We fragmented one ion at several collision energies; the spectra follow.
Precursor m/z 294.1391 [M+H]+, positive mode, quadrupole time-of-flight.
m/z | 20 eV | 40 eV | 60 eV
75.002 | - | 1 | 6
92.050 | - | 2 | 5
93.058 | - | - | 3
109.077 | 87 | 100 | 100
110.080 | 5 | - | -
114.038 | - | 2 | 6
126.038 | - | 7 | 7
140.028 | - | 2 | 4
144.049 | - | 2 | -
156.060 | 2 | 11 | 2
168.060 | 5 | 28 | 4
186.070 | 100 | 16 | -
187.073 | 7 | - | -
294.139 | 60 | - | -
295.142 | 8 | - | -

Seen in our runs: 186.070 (C7H12N3OS+) tops the low-energy scan, 109.077 (C6H9N2+) tops the high-energy scan.
FRAGMENTS	186.070 C7H12N3OS+; 168.060 C7H10N3S+; 156.060 C6H10N3S+; 109.077 C6H9N2+
FORMULA	C13H19N5OS
SMILES	c1(C)[nH]c(CNc2nc(C3CCOCC3)ns2)nc1C
